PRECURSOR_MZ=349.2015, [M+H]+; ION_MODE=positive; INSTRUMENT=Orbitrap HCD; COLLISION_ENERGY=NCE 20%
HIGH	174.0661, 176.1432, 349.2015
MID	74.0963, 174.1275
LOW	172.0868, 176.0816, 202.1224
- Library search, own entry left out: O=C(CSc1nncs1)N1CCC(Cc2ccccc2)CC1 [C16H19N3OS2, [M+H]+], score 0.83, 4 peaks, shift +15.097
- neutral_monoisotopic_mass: 348.1950
- Which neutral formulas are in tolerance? C20H28O5 (+1.6 ppm), C17H29FO6 (-1.7 ppm), C21H24N4O (-2.3 ppm), C10H26F2N6O5 (+2.7 ppm), C14H29N4O4P (+4.5 ppm); 16 CHNOPSFCl formulas within 5 ppm
- Formula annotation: C21H24N4O
- how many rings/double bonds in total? 12
- Write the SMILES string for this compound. C1CCC(c2ccccc2)CCN1C(=O)c1c(C)nc2ccnn2c1C
